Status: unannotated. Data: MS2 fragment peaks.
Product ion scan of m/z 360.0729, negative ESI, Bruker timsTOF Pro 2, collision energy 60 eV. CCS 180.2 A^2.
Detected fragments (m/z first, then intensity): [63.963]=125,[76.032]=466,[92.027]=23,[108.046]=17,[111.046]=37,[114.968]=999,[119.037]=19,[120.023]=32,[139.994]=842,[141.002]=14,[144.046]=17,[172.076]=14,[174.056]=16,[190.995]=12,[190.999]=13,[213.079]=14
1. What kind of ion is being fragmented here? [M-H]-
2. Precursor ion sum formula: C15H16F2NO5S-
3. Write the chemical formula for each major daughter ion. 139.994 C6H4O2S-, 114.968 CHF2O2S-, 76.032 C6H4-
4. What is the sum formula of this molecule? C15H17F2NO5S
5. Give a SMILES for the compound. COC(=O)C1CCCC1NC(=O)c1ccc(S(=O)(=O)C(F)F)cc1
6. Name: methyl 2-(4-difluoromethanesulfonylbenzamido)cyclopentane-1-carboxylate
